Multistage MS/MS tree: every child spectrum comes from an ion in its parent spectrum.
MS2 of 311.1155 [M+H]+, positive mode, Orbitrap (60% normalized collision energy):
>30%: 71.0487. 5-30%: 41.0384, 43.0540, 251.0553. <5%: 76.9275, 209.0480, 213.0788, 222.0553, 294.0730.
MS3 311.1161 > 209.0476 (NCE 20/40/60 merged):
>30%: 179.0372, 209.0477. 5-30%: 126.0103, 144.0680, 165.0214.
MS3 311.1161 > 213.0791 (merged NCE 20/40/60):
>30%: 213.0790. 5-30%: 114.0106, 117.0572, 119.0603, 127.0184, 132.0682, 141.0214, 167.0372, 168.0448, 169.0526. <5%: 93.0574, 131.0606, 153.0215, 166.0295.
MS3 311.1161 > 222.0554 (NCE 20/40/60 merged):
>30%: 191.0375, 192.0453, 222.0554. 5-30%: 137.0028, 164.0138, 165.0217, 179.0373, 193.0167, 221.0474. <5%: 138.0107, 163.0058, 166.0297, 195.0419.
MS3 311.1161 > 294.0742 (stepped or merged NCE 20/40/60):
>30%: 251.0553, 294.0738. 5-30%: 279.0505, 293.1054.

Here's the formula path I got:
C15H20ClN2O3+ -(C5H10O2)-> C10H10ClN2O+
C15H20ClN2O3+ -(C5H6O2)-> C10H14ClN2O+
- Which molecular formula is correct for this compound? C15H19ClN2O3
- What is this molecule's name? N-[4-chloro-2-(4-morpholinyl)phenyl]tetrahydro-2-furancarboxamide
- Deduced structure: O=C(Nc1ccc(Cl)cc1N1CCOCC1)C1CCCO1
